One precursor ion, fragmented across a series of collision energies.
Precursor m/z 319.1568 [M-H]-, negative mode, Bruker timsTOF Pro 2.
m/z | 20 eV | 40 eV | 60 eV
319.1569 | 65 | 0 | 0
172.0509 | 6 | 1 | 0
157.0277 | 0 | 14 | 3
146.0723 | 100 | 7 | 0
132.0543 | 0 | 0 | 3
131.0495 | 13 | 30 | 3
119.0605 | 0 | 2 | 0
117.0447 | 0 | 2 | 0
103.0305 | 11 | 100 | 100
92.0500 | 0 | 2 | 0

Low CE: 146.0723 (C8H8N3-) most intense. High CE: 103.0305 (C6H3N2-) most intense.
Annotate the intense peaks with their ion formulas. 157.0277 C8H3N3O-, 146.0723 C8H8N3-, 131.0495 C9H7O-, 103.0305 C6H3N2-. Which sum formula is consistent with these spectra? C19H20N4O. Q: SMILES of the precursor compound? CN(CC(=O)NCC1(c2ccccc2)CC1)c1ccc(C#N)cn1.
